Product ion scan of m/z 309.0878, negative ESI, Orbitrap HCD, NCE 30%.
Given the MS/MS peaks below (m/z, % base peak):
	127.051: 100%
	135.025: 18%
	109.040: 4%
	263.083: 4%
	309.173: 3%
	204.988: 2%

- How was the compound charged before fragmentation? [M+HCOO]-
- Enter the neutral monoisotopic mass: 264.0910
- Any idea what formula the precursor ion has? C14H14FN2O5-
- Formula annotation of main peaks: 263.083 C13H12FN2O3-, 127.051 C5H7N2O2-, 109.040 C5H5N2O-
- Calculated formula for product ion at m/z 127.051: C5H7N2O2-
- Which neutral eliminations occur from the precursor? CH2O2 (formic acid from the adduct) to 263.083
- Elemental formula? C13H13FN2O3
- Ring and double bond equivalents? 8
- Functional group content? amide; imide; benzene ring; aryl fluoride
- Report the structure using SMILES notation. O=C1CCC(NC(=O)Cc2ccc(F)cc2)C(=O)N1
